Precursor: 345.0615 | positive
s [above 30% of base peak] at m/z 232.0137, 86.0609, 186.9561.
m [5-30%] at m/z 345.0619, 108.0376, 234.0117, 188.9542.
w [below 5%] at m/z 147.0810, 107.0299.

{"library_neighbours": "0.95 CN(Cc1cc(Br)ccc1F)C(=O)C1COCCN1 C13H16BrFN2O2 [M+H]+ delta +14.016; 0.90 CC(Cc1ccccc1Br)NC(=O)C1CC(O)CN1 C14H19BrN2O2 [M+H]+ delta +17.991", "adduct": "[M+H]+", "formula": "C14H18BrFN2O2", "precursor_ion": "C14H19BrFN2O2+", "fragments": "232.0137 C9H12BrFN+; 186.9561 C7H5BrF+; 86.0609 C4H8NO+", "groups": "amide, secondary amine, benzene ring, morpholine, aryl fluoride, aryl bromide", "smiles": "CCN(Cc1cc(Br)ccc1F)C(=O)C1COCCN1", "name": "N-[(5-bromo-2-fluorophenyl)methyl]-N-ethylmorpholine-3-carboxamide", "instrument": "Bruker timsTOF Pro 2", "collision_energy": "stepped 20/40/60 eV", "ccs": "172.1"}
